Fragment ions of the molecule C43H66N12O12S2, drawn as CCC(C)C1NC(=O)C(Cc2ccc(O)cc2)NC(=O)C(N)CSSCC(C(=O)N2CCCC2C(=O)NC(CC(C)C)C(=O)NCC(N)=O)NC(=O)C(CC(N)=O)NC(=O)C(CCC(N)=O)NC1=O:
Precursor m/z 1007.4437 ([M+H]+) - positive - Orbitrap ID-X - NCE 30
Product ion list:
285.1921 (1000); 323.0517 (699); 211.1438 (565); 86.0960 (525); 183.1487 (410); 242.1499 (347); 243.1086 (344); 136.0753 (321); 70.0648 (313); 412.1356 (249); 295.0571 (246); 312.1299 (230)
